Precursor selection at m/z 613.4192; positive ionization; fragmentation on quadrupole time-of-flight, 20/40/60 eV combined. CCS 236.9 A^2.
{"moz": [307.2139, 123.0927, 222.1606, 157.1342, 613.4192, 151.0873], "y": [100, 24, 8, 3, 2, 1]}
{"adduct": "[2M+H]+", "formula": "C16H26N4O2", "precursor_ion": "C32H53N8O4+", "fragments": "307.2139 C16H27N4O2+, 222.1606 C12H20N3O+, 157.1342 C8H17N2O+, 123.0927 C7H11N2+", "groups": "amide; lactam; piperazine; pyrazole", "name": "4-[2-(3,5-dimethyl-1H-pyrazol-4-yl)propanoyl]-1,3-diethylpiperazin-2-one", "smiles": "CCC1C(=O)N(CC)CCN1C(=O)C(C)c1c(C)n[nH]c1C"}
